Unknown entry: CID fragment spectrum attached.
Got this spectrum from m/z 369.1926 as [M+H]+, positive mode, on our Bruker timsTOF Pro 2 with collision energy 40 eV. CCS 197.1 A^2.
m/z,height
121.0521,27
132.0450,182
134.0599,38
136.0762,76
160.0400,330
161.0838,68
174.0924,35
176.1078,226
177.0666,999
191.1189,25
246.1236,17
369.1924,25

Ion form [M+H]+; neutral M computed as 369.1926 - 1.0073 = 368.1853.
There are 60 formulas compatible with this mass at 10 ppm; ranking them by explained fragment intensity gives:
C13H24N10OS -0.6 ppm, 100%
C20H24N4O3 +1.3 ppm, 100%
C17H25FN4O4 -1.8 ppm, 100%
C18H29N2O4P -3.2 ppm, 100%
Result: C20H24N4O3 (+1.3 ppm, RDBE 11). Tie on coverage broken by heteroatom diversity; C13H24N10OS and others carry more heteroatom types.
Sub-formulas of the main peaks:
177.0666 C9H9N2O2+, loss of C11H16N2O
176.1078 C11H14NO+, loss of C9H11N3O2
174.0924 C11H12NO+, loss of C9H13N3O2
160.0400 C9H6NO2+, loss of C11H19N3O
136.0762 C8H10NO+, loss of C12H15N3O2
134.0599 C8H8NO+, loss of C12H17N3O2
132.0450 C8H6NO+, loss of C12H19N3O2
Assign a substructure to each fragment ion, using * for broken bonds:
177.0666 *C(=O)c1ccc(CNC(N)=O)cc1
176.1078 *C1CCN(c2ccccc2OC)C1
174.0924 *C1CCN(c2ccccc2OC)C1
160.0400 *C(=O)NCc1ccc(C(*)=O)cc1
Result: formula C20H24N4O3, SMILES O=C(NC1CCN(c2ccccc2OC)C1)c1ccc(CNC(N)=O)cc1
